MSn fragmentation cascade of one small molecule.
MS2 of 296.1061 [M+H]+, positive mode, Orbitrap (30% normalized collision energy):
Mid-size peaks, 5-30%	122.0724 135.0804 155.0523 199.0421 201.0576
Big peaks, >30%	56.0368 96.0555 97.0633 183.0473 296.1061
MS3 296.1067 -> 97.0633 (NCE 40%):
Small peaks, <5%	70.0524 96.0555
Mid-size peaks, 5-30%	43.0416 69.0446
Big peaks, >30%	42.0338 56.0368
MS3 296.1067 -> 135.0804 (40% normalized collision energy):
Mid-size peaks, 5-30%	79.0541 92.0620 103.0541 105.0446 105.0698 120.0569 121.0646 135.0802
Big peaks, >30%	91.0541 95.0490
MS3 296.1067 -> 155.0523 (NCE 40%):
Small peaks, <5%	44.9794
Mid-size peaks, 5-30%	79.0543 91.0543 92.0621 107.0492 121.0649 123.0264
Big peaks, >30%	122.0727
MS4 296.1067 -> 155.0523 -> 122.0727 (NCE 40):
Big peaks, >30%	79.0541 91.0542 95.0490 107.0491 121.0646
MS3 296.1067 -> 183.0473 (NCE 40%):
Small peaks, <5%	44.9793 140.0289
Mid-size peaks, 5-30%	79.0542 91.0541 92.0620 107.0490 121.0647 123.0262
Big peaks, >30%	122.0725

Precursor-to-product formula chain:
C13H18N3O3S+ -(C9H11O3S)-> C4H7N3+
C13H18N3O3S+ -(C4H7N3O2S)-> C9H11O+
C13H18N3O3S+ -(C5H7N3O2)-> C8H11OS+ -(HS)-> C8H10O+
C13H18N3O3S+ -(C4H7N3O)-> C9H11O2S+
FORMULA: C13H17N3O3S
SMILES: COc1cc(C)c(S(=O)(=O)Nc2cn[nH]c2C)cc1C
